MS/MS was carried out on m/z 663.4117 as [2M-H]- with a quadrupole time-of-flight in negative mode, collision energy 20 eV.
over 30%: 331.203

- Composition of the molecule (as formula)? C19H28N2O3
